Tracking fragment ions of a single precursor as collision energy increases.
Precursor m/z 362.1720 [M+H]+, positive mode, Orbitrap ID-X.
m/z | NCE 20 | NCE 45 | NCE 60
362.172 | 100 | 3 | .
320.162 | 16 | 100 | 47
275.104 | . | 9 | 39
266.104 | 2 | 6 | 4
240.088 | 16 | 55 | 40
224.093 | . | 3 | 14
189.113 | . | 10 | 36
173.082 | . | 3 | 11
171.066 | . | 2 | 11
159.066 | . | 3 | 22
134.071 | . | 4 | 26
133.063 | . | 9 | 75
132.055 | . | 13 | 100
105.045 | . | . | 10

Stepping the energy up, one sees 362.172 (C19H20N7O+) lose its lead to 132.055 (C7H6N3+).
1. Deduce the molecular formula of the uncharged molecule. C19H19N7O
2. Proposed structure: CCn1cc(C2CC(=O)Nc3c2c(C)nn3-c2nc3ccccc3[nH]2)cn1
3. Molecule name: 1-(1H-1,3-BENZODIAZOL-2-YL)-4-(1-ETHYL-1H-PYRAZOL-4-YL)-3-METHYL-1H,4H,5H,6H,7H-PYRAZOLO[3,4-B]PYRIDIN-6-ONE
